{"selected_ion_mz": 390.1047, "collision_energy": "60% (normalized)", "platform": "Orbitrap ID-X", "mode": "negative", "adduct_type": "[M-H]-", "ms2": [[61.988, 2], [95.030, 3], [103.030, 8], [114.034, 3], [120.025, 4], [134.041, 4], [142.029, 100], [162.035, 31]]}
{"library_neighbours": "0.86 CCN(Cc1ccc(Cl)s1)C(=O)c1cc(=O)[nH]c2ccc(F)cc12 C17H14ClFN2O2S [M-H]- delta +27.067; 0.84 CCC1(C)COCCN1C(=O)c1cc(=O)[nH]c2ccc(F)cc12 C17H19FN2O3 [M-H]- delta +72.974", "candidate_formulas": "C12H22ClN9S2 (-2.1 ppm), C12H13F4N9O2 (-2.2 ppm), C22H15F2N3O2 (-3.2 ppm); 69 CHNOPSFCl formulas within 5 ppm", "formula": "C22H15F2N3O2", "precursor_ion": "C22H14F2N3O2-", "fragments": "142.029 C9H4NO-; 134.041 C8H5FN-; 120.025 C7H3FN-; 103.030 C6H3N2-; 95.030 C6H4F-", "smiles": "O=C(NC(c1cccc(F)c1)c1ccccn1)c1cc(=O)[nH]c2ccc(F)cc12"}
